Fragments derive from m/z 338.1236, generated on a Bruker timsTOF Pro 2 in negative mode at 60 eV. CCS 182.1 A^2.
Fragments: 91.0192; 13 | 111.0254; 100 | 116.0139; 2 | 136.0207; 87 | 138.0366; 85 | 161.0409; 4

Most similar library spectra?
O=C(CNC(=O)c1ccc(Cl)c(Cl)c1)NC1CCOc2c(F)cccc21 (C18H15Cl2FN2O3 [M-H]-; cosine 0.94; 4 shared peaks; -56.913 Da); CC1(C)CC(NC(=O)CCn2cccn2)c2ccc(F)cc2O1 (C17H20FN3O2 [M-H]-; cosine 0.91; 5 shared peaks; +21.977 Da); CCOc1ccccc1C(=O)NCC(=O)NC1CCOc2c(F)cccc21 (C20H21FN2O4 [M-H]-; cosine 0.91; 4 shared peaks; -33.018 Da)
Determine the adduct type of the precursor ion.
[M-H]-
Q: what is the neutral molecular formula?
C17H22FNO3S
Annotated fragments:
138.0366 C7H5FNO-; 136.0207 C7H3FNO-; 111.0254 C6H4FO-
Which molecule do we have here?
N-(7-fluoro-2,2-dimethyl-3,4-dihydro-2H-1-benzopyran-4-yl)-4-hydroxythiane-4-carboxamide
Structure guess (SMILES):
CC1(C)CC(NC(=O)C2(O)CCSCC2)c2ccc(F)cc2O1
